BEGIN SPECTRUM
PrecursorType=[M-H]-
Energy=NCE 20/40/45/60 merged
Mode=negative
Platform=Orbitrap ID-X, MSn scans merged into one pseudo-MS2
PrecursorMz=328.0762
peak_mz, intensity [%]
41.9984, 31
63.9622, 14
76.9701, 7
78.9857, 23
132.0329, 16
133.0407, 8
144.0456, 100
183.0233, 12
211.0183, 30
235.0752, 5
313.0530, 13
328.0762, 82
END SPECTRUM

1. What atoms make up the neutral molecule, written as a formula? C16H15N3O3S
2. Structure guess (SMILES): Cc1nn(-c2ccc(NS(C)(=O)=O)cc2)c(=O)c2ccccc12
